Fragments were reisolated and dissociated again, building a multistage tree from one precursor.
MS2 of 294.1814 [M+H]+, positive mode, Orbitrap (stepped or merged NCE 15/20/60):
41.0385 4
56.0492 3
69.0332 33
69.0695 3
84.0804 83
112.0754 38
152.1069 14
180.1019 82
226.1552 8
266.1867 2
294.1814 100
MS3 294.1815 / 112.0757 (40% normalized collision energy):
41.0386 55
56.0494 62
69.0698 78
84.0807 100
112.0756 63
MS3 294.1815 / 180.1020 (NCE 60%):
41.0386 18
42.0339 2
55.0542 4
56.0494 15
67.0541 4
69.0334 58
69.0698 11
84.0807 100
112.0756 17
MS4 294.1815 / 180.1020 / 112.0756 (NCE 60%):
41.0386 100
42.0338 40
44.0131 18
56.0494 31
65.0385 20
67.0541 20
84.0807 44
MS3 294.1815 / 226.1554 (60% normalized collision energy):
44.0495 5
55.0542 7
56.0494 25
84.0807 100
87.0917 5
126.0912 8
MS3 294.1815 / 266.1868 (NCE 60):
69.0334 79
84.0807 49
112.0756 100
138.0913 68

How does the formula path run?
C15H24N3O3+, minus C9H14N2O2 gives C6H10NO+
C15H24N3O3+, minus C5H10N2O gives C10H14NO2+, minus C4H4O gives C6H10NO+
C15H24N3O3+, minus C4H4O gives C11H20N3O2+
C15H24N3O3+, minus CO gives C14H24N3O2+
State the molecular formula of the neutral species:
C15H23N3O3
Putative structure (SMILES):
C(=O)(C1CCCN(C(=O)C2CC2)C1)N1CCNC(=O)C1C
